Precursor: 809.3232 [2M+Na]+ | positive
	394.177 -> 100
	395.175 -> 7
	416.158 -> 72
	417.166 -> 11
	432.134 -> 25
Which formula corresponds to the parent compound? C22H23N3O4
Annotate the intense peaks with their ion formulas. 416.158 C22H23N3NaO4+
Which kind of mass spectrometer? Bruker timsTOF Pro 2
CE: 20 eV
CCS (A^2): 281.4
